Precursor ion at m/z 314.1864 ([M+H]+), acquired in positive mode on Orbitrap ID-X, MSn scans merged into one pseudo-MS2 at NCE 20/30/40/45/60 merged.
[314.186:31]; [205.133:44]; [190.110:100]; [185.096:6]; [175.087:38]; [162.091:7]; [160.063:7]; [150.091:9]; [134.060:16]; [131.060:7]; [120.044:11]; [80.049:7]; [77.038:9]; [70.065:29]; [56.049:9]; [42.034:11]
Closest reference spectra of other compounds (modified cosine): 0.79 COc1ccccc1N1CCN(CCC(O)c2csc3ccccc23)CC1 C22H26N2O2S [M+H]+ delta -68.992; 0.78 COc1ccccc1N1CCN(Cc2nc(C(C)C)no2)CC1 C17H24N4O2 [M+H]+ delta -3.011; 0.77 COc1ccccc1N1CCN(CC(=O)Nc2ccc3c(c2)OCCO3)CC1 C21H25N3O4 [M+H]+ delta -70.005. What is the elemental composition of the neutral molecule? C18H23N3O2. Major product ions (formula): 205.133 C12H17N2O+; 190.110 C11H14N2O+; 175.087 C10H11N2O+; 134.060 C8H8NO+; 70.065 C4H8N+. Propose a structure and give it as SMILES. COc1ccccc1N1CCN(Cc2cc(C3CC3)on2)CC1.
